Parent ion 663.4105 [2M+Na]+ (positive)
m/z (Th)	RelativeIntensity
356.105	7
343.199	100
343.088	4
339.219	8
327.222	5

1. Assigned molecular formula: C18H28N2O3
2. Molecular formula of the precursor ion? C36H56N4NaO6+
3. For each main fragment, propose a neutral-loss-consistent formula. 343.199 C18H28N2NaO3+
4. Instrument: Bruker timsTOF Pro 2
5. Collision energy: 40 eV
6. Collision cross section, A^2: 252.5
